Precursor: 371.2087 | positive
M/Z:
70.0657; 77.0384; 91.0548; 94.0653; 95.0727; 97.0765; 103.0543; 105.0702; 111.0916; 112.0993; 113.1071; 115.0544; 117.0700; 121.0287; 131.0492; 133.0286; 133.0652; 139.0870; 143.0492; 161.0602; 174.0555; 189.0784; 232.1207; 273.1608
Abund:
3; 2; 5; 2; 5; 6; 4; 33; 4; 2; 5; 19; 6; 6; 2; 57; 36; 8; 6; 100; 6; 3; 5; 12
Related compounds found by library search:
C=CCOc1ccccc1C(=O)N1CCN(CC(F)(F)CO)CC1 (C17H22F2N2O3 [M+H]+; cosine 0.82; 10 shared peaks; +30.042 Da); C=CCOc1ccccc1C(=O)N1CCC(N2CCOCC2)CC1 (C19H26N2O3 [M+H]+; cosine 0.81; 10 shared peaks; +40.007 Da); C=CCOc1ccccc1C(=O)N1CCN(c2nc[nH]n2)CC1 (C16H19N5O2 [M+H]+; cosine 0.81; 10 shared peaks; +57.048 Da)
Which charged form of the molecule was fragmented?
[M+H]+
Candidate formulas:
C15H29F3N4OS (0.0 ppm), C17H35FO3S2 (+0.7 ppm), C19H31ClN2O3 (-2.4 ppm), C20H26N4O3 (+2.5 ppm); 55 CHNOPSFCl formulas within 10 ppm
Give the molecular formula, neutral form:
C20H26N4O3
Fragment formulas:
161.0602 C10H9O2+; 133.0652 C9H9O+; 133.0286 C8H5O2+; 115.0544 C9H7+; 105.0702 C8H9+
In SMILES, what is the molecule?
C=CCOc1ccccc1C(=O)N1CCN(C(C)c2nc(CC)no2)CC1
Instrument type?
Bruker timsTOF Pro 2
CE:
40 eV
CCS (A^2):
190.3
